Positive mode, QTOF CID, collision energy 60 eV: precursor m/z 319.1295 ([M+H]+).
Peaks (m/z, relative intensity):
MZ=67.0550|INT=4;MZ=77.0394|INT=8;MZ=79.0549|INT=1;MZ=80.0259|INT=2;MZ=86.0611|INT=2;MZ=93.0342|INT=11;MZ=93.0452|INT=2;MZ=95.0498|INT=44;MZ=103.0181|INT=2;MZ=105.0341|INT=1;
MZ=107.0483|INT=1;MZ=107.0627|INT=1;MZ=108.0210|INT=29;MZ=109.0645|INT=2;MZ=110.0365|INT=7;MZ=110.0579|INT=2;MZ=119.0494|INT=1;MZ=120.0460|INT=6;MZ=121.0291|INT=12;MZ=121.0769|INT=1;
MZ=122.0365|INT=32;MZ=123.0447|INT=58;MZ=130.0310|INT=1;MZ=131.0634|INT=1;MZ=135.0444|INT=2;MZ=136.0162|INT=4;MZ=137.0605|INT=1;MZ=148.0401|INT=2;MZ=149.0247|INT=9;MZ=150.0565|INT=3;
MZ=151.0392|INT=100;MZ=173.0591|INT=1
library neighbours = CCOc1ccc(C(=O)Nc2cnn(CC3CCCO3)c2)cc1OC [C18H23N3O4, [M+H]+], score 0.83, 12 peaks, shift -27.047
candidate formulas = C16H18N2O5 (+2.0 ppm), C12H25F2O3PS (-2.5 ppm), C9H16ClFN10 (-3.1 ppm), C11H24F2N2O2S2 (-7.9 ppm); 56 CHNOPSFCl formulas within 10 ppm
formula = C16H18N2O5
precursor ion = C16H19N2O5+
diagnostic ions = 77.0394 = phenyl
groups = amide; methoxy; benzene ring; furan
smiles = COc1cc(C(=O)NCCc2ccco2)ccc1OCC(N)=O
